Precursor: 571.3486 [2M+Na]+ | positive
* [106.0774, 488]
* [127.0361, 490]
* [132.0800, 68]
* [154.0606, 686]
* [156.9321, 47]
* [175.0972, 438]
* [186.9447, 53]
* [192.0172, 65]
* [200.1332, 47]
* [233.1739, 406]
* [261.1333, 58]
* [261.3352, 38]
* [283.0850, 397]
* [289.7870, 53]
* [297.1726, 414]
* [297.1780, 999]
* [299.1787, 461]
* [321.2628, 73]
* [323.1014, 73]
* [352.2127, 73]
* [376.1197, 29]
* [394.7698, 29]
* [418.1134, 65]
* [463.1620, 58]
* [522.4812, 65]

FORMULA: C15H22N4O
SMILES: Cc1ccc(Cc2nnn(CC(O)C(C)(C)C)n2)cc1
INSTRUMENT: Bruker timsTOF Pro 2
COLLISION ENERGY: 60 eV
CCS: 236.6
